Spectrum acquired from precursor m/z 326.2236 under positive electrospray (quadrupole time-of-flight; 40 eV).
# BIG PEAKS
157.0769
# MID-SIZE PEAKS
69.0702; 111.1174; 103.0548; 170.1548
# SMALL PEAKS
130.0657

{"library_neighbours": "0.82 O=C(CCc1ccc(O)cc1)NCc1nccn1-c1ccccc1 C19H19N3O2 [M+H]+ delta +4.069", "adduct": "[M+H]+", "formula": "C20H27N3O", "smiles": "CN(Cc1nc(-c2ccccc2)c[nH]1)C(=O)C(C)(C)C1CCCC1"}
